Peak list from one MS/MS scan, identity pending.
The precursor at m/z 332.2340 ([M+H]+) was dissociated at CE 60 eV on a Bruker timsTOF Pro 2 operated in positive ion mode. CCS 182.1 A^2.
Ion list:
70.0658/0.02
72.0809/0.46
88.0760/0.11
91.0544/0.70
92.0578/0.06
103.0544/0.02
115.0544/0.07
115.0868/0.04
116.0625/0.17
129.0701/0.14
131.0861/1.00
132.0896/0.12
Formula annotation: C19H29N3O2
Compound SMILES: CC(C)(CNC(=O)NC1CCCc2ccccc21)N1CCOCC1
